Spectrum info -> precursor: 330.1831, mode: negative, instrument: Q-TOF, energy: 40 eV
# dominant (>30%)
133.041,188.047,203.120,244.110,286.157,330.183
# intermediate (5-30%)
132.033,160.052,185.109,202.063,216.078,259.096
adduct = [M-H]-
neutral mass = 331.1896
precursor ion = C18H24N3O3-
fragments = 286.157 C16H20N3O2-; 244.110 C13H14N3O2-; 216.078 C11H10N3O2-; 203.120 C12H15N2O-; 188.047 C9H6N3O2-; 185.109 C12H13N2-; 133.041 C7H5N2O-; 132.033 C7H4N2O-
formula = C18H25N3O3
rdbe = 8
groups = amide, alcohol, benzene ring, imidazole
smiles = CC(C)(C)Cn1c(=O)[nH]c2cccc(C(=O)NCC3CC(O)C3)c21
